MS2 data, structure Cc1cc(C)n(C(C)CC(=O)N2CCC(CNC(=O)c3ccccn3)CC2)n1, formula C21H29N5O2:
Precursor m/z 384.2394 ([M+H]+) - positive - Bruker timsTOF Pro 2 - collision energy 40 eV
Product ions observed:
m/z 165.103 (I 100) <C9H13N2O+>
m/z 220.145 (I 82) <C12H18N3O+>
m/z 97.077 (I 62) <C5H9N2+>
m/z 98.097 (I 26) <C6H12N+>
m/z 123.093 (I 15) <C7H11N2+>
m/z 288.171 (I 13) <C16H22N3O2+>
m/z 203.119 (I 9) <C12H15N2O+>
m/z 135.056 (I 8) <C7H7N2O+>
m/z 246.124 (I 6) <C13H16N3O2+>
m/z 69.035 (I 4) <C4H5O+>
m/z 202.135 (I 3) <C12H16N3+>
m/z 106.030 (I 3) <C6H4NO+>
m/z 200.119 (I 2) <C12H14N3+>
CCS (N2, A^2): 193.1
